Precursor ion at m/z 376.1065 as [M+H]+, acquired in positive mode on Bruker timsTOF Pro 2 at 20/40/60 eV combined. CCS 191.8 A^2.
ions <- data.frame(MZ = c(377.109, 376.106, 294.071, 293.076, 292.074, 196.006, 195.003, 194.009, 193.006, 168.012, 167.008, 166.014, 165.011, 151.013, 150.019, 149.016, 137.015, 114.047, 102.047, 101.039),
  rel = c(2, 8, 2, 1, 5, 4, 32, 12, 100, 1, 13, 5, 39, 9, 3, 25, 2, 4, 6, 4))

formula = C18H18ClN3O4
smiles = COC1CC(c2nnc(C)o2)N(C(=O)C2=Cc3cc(Cl)ccc3OC2)C1
